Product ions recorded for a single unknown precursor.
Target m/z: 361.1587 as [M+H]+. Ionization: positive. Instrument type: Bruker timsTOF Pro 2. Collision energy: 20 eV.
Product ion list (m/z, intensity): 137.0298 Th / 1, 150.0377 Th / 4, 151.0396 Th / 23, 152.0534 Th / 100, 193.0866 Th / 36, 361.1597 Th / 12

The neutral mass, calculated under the [M+H]+ assumption, is 361.1587 - 1.0073 = 360.1514 Da.
Mass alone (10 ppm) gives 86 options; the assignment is C19H24N2O3S, error +1.8 ppm, RDBE 9.
Assigned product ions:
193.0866 C11H13O3+, loss of C8H12N2S
152.0534 C8H10NS+, loss of C11H15NO3
151.0396 C8H7O3+, loss of C11H18N2S
150.0377 C8H8NS+, loss of C11H17NO3
Each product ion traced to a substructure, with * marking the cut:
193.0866 *C(=O)c1ccc(OC(C)C)c(OC)c1
152.0534 *C(c1nc(C)cs1)C1CC1
151.0396 *Oc1ccc(C(*)=O)cc1OC
150.0377 *C(c1nc(C)cs1)C1CC1
Verdict: COc1cc(C(=O)NC(c2nc(C)cs2)C2CC2)ccc1OC(C)C (formula C19H24N2O3S).
